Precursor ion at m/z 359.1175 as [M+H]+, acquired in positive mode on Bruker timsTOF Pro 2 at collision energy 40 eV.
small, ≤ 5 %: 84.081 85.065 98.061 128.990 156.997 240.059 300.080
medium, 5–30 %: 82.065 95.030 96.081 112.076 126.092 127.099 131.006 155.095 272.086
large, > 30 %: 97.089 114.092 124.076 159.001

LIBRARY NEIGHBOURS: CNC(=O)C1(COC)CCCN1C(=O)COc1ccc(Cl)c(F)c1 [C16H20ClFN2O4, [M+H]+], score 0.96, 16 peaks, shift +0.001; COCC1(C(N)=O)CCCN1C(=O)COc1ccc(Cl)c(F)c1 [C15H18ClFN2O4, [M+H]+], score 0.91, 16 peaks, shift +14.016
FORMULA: C16H20ClFN2O4
SMILES: CNC(=O)C1(COC)CCCN1C(=O)COc1ccc(F)cc1Cl
NAME: 1-[2-(2-chloro-4-fluorophenoxy)acetyl]-2-(methoxymethyl)-N-methylpyrrolidine-2-carboxamide
